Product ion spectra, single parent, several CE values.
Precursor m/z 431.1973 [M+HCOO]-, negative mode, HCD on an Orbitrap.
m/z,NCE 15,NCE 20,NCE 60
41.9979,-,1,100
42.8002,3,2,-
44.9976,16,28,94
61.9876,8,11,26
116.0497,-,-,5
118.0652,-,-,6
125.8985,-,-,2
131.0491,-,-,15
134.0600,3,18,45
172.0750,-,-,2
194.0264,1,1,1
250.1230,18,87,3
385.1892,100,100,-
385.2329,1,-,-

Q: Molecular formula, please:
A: C25H26N2O2
Q: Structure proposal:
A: Cc1ccc(CNC(=O)C(Cc2ccccc2)NC(=O)c2ccc(C)cc2)cc1
